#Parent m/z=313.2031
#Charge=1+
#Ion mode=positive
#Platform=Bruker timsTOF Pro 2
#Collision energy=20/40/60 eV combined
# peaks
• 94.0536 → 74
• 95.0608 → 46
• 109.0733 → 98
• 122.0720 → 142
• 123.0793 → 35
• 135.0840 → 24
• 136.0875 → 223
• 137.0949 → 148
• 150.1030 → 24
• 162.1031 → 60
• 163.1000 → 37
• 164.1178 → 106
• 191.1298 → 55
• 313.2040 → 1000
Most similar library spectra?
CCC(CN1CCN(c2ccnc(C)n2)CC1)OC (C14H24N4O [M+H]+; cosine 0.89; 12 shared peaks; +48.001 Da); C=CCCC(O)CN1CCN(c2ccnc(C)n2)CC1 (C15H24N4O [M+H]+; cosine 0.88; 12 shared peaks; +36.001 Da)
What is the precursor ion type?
[M+H]+
Possible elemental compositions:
C18H24N4O (+2.6 ppm), C13H24F4N4 (+6.8 ppm), C14H30ClFN2O2 (-6.9 ppm), C15H30F2O2S (+7.6 ppm); 19 CHNOPSFCl formulas within 10 ppm
Which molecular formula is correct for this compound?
C18H24N4O
Which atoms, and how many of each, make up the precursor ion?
C18H25N4O+
Formula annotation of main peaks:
164.1178 C9H14N3+; 137.0949 C9H13O+; 136.0875 C7H10N3+; 122.0720 C6H8N3+; 94.0536 C5H6N2+
Does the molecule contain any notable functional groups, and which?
methoxy, tertiary amine, benzene ring, piperazine, pyrimidine
Give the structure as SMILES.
COC(CN1CCN(c2ccnc(C)n2)CC1)c1ccccc1
Compound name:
4-[4-(2-methoxy-2-phenylethyl)piperazin-1-yl]-2-methylpyrimidine
